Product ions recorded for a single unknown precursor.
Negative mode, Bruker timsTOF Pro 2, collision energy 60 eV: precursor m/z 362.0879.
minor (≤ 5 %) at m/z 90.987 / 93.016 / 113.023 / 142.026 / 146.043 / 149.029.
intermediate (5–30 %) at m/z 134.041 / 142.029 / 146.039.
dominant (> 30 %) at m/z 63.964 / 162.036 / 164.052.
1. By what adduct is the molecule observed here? [M+HCOO]-
2. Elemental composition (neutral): C14H17F2NO3S
3. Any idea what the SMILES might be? O=C(CCc1cc(F)ccc1F)NCC1CCS(=O)(=O)C1
